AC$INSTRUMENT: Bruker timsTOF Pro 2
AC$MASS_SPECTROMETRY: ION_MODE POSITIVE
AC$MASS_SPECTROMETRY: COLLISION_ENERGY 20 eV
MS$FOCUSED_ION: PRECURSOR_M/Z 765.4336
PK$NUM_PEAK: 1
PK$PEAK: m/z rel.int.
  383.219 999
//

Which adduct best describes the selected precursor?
[2M+H]+
What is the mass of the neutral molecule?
382.2117
Which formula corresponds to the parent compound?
C20H26N6O2
Main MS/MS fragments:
383.219 C20H27N6O2+
